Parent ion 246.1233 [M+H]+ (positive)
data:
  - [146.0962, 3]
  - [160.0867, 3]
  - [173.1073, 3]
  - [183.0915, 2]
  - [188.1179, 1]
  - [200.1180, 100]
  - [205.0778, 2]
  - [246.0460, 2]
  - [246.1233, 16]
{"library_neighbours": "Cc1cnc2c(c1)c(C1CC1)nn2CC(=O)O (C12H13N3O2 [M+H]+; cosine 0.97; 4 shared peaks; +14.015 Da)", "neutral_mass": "245.1164", "candidate_formulas": "C10H19ClF3N (+0.9 ppm), C13H15N3O2 (-1.6 ppm), C8H16ClN7 (+1.8 ppm), C5H17ClFN7O (-2.8 ppm), C8H15F4N3O (+3.7 ppm)", "formula": "C13H15N3O2", "fragments": "200.1180 C12H14N3+", "neutral_losses": "CH2O2 (formic acid (or H2O + CO)) to 200.1180", "smiles": "Cc1cc(C)c2c(C3CC3)nn(CC(=O)O)c2n1", "instrument": "Orbitrap ID-X", "collision_energy": "NCE 30%"}
